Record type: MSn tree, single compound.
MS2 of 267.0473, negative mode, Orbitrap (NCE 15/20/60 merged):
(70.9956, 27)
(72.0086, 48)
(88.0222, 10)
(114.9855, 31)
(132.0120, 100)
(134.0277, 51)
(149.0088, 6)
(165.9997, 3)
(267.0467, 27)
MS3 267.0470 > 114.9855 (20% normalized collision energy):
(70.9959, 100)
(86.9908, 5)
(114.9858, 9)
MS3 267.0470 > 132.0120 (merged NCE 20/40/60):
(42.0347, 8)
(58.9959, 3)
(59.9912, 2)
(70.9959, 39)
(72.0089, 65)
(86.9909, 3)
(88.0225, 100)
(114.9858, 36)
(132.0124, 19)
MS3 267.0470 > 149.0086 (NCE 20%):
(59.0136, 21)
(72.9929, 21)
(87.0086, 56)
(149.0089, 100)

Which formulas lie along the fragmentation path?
C8H15N2O4S2- -(C4H12N2O2S)-> C4H3O2S-
C8H15N2O4S2- -(C4H9NO2S)-> C4H6NO2S-
Ionization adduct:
[M-H]-
Best-fit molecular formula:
C8H16N2O4S2
Natural-product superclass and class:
Amino acids and Peptides / Small peptides / Aminoacids
Identify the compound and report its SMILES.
NC(CCSSCCC(N)C(=O)O)C(=O)O
